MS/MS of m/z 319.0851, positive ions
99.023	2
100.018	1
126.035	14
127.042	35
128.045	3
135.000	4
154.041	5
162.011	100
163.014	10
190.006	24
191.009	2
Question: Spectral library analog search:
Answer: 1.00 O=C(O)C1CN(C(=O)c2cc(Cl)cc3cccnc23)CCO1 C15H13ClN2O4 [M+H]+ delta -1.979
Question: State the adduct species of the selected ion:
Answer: [M+H]+
Question: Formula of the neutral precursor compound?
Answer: C16H15ClN2O3
Question: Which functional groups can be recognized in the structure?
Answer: carboxylic acid; amide; benzene ring; pyridine; piperidine; aryl chloride
Question: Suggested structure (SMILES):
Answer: O=C(O)C1CCCN(C(=O)c2cc(Cl)cc3cccnc23)C1
Question: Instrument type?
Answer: Bruker timsTOF Pro 2
Question: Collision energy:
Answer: 60 eV
Question: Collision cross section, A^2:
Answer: 167.7
